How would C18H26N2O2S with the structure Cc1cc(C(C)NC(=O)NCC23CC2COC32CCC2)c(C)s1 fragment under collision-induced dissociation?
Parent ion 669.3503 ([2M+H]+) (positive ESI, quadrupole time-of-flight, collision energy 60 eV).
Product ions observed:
mass_to_charge <- c(91.0548, 107.0855, 119.0861, 125.0967, 136.1125, 139.0581, 197.1299)
abundance <- c(4, 3, 11, 6, 7, 100, 4)
label <- c("C7H7+", "C8H11+", "C9H11+", "C8H13O+", "C9H14N+", "C8H11S+", "C10H17N2O2+")
